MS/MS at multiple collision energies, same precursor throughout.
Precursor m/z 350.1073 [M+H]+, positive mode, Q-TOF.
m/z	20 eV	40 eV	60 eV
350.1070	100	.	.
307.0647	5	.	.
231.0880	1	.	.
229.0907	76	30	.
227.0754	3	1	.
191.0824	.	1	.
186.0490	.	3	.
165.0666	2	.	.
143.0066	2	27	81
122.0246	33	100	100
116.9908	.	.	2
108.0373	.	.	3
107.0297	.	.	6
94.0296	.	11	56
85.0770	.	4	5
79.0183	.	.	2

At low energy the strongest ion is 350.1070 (C17H18ClFN3O2+), but at high energy 122.0246 (C6H4NO2+) outgrows it.
fragments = 229.0907 C11H15ClFN2+; 143.0066 C7H5ClF+; 122.0246 C6H4NO2+
formula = C17H17ClFN3O2
smiles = O=C(c1ccc(=O)[nH]c1)N1CCN(Cc2cc(Cl)ccc2F)CC1
